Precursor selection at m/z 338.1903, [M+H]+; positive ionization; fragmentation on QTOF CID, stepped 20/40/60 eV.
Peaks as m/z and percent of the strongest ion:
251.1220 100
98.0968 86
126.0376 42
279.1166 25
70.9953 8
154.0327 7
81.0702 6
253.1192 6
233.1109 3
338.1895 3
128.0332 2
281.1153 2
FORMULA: C17H27N3O2S
SMILES: CCCNC(=O)C1(NC(=O)Cc2csc(CC)n2)CCCCC1
